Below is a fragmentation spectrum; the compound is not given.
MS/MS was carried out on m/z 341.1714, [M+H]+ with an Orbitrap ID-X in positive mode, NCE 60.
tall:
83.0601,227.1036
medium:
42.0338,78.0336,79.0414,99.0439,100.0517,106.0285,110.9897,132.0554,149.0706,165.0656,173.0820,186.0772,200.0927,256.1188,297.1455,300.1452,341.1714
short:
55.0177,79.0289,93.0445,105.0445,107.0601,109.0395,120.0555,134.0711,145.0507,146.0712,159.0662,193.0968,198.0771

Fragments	297.1455 C15H17N6O+; 227.1036 C11H11N6+; 200.0927 C10H10N5+; 186.0772 C9H8N5+; 99.0439 C5H7O2+; 83.0601 C4H7N2+; 79.0414 C5H5N+; 78.0336 C5H4N+
Formula	C17H20N6O2
Smiles	C1CN(c2cc(-n3ccnc3C)n3nccc3n2)CCC12OCCO2
